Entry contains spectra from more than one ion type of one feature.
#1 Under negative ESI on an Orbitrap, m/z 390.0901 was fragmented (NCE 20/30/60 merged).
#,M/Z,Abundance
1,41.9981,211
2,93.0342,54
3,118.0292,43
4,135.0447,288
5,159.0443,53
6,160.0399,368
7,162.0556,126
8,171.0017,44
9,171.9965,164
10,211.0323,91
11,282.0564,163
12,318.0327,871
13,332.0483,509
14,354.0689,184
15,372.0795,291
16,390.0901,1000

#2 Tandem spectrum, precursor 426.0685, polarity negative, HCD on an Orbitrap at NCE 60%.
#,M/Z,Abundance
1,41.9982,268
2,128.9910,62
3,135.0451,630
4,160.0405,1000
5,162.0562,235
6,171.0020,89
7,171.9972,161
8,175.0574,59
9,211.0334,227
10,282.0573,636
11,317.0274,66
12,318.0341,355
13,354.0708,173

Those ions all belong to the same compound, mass 391.0974 from 390.0901 as [M-H]-, 391.0991 from 426.0685 as [M+Cl]-.
Formula	C20H19ClFNO4
Fragments	from the [M+Cl]- precursor, 318.0341 C16H10ClFNO3-; 282.0573 C16H9FNO3-; 160.0405 C9H6NO2-; 135.0451 C8H7O2-; 41.9982 CNO-
Class	Organoheterocyclic compounds > Benzopyrans > 1-benzopyrans
Smiles	CC(=O)c1ccc2c(c1)C(NC(=O)c1ccc(F)c(Cl)c1)C(O)C(C)(C)O2
Name	Tonabersat
